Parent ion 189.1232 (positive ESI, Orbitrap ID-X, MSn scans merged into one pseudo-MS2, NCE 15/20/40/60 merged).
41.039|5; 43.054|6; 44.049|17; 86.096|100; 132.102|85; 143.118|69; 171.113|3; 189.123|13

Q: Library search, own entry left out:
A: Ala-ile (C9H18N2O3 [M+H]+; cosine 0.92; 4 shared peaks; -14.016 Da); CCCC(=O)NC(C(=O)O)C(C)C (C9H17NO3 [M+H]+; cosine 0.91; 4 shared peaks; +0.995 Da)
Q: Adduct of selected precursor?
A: [M+H]+
Q: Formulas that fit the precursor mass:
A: C8H16N2O3 (-0.9 ppm)
Q: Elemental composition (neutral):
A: C8H16N2O3
Q: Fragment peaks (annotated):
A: 143.118 C7H15N2O+, 132.102 C6H14NO2+, 86.096 C5H12N+, 44.049 C2H6N+, 43.054 C3H7+
Q: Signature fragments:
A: 86.096 = leucine/isoleucine immonium
Q: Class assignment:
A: Organic acids and derivatives / Carboxylic acids and derivatives
Q: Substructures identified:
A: carboxylic acid; amide; primary amine
Q: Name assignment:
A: Glycyl-L-leucine
Q: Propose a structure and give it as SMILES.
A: C(C)(C)CC(NC(=O)CN)C(=O)O
